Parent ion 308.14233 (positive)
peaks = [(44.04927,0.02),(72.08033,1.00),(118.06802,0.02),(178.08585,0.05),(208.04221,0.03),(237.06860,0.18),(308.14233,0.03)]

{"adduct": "[M+H]+", "candidate_formulas": "C15H21N3O2S (-1.3 ppm), C23H17N (-3.4 ppm), C16H22NO3P (+4.3 ppm); 14 CHNOPSFCl formulas within 5 ppm", "formula": "C15H21N3O2S", "fragments": "237.06860 C11H13N2O2S+, 178.08585 C10H12NO2+, 72.08033 C4H10N+", "smiles": "CCCN1CNC(=S)N(c2ccc(C(=O)OCC)cc2)C1", "instrument": "Orbitrap ID-X", "collision_energy": "20% (normalized)"}
